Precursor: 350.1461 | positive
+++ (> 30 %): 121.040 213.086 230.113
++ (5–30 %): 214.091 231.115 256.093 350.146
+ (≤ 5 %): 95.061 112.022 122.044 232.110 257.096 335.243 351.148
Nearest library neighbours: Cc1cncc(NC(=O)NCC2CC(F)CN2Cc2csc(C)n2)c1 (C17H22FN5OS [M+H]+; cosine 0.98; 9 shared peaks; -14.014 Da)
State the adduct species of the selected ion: [M+H]+
Deduce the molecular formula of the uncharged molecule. C16H20FN5OS
Major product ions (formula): 256.093 C11H15FN3OS+, 230.113 C10H17FN3S+, 213.086 C10H14FN2S+, 121.040 C6H5N2O+
Precursor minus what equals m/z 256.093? C5H6N2
Structure, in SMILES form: Cc1nc(CN2CC(F)CC2CNC(=O)Nc2cccnc2)cs1
MS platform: Bruker timsTOF Pro 2
Energy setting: 20 eV
CCS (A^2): 181.2
